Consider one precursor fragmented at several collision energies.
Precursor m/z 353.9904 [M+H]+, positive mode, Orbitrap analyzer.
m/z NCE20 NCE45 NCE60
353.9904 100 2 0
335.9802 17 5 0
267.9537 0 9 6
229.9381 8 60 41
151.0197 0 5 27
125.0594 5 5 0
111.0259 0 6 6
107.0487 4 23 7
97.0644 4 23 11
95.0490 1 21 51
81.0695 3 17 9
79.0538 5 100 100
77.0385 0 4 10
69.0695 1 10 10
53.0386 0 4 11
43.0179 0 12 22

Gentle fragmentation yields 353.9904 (C13H13BrN3O2S+) as the main ion, while stronger fragmentation makes 79.0538 (C6H7+) the main ion.
{"formula": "C13H12BrN3O2S", "smiles": "O=C1OC(CSc2nc3ncc(Br)cc3[nH]2)CC12CC2"}
